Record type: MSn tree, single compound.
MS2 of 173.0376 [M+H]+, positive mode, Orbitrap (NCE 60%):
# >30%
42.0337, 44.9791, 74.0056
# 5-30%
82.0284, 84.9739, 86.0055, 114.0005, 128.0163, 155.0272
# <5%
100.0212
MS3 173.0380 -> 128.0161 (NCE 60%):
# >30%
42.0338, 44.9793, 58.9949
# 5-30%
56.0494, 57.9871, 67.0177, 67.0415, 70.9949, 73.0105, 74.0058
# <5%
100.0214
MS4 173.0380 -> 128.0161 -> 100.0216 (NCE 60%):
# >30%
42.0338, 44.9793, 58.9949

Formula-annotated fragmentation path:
C6H9N2O2S+ -(CH3NO)-> C5H6NOS+ -(CO)-> C4H6NS+
Formula: C6H8N2O2S
Smiles: CNc1snc(C)c1C(=O)O
Name: 3-methyl-5-(methylamino)-1,2-thiazole-4-carboxylic acid
